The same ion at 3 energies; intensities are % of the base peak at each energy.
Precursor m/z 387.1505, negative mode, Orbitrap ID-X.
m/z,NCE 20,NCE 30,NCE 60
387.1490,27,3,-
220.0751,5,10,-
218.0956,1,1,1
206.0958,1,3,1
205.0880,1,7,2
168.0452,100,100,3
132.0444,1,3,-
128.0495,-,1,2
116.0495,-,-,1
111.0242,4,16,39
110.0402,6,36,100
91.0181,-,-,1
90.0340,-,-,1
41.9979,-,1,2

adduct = [M-H]-
formula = C24H21FN2O2
smiles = O=C(COc1ccc(F)cc1)NCC(c1ccccc1)c1c[nH]c2ccccc12
